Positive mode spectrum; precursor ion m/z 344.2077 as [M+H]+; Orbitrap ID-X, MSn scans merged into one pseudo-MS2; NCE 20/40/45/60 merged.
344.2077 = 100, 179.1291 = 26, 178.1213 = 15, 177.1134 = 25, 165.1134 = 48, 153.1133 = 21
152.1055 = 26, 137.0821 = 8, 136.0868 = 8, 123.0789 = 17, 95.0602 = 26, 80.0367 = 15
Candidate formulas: C14H30FNO7 (-0.6 ppm), C18H25N5O2 (-1.2 ppm), C9H27FN9O2P (-1.5 ppm), C17H29NO6 (+2.7 ppm), C15H26FN5O3 (-4.5 ppm); 15 CHNOPSFCl formulas within 5 ppm
Molecular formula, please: C18H25N5O2
Fragment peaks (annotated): 179.1291 C9H15N4+; 177.1134 C9H13N4+; 165.1134 C8H13N4+; 152.1055 C7H12N4+; 95.0602 C5H7N2+
What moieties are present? amide; benzene ring; pyrimidine
Annotated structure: Cc1nc(NCCNC(=O)C(C)Oc2ccccc2)cc(N(C)C)n1
